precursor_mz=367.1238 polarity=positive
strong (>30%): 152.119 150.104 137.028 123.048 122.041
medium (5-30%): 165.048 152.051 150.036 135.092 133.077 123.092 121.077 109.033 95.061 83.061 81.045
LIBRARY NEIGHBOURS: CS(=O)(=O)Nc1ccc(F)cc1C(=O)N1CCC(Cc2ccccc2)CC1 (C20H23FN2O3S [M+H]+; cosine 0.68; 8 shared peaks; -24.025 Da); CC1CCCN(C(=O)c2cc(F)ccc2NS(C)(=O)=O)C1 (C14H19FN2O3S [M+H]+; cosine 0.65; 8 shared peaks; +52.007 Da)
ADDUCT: [M+H]+
FORMULA: C16H19FN4O3S
PRECURSOR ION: C16H20FN4O3S+
SMILES: CS(=O)(=O)Nc1ccc(F)cc1C(=O)N1CCCC(c2ccn[nH]2)C1
INSTRUMENT: Bruker timsTOF Pro 2
COLLISION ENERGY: 60 eV
CCS: 170.7
